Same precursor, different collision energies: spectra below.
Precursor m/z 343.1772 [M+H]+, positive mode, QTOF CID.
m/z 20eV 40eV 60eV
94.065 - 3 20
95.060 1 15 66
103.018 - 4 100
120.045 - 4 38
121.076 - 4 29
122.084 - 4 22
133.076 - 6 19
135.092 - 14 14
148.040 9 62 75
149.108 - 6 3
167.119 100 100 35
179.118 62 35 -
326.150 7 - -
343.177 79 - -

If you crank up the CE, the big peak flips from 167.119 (C9H15N2O+) to 103.018 (C7H3O+).
Which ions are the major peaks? 179.118 C10H15N2O+, 167.119 C9H15N2O+, 148.040 C8H6NO2+, 135.092 C8H11N2+, 133.076 C8H9N2+, 122.084 C7H10N2+, 121.076 C7H9N2+, 120.045 C7H6NO+
Predicted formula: C18H22N4O3
Q: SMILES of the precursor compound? Cn1nccc1C1OCCCC1CNC(=O)c1ccc(C(N)=O)cc1
